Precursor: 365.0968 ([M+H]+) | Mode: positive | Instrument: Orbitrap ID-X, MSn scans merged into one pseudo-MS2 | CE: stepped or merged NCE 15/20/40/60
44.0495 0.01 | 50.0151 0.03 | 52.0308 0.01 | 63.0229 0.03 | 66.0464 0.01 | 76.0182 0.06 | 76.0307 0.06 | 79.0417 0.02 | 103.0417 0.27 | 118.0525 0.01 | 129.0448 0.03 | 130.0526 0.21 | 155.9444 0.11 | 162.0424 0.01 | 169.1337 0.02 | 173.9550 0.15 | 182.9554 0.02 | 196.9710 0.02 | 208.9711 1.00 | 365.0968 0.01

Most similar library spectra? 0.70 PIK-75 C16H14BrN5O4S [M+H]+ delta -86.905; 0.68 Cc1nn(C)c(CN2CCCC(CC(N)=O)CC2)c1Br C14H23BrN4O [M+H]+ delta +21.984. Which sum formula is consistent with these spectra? C16H21BrN4O. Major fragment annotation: 208.9711 C8H6BrN2+, 130.0526 C8H6N2+, 129.0448 C8H5N2+, 63.0229 C5H3+, 50.0151 C4H2+. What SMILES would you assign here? CC(=O)N1CCCC(CNCc2cnc3ccc(Br)cn23)C1.
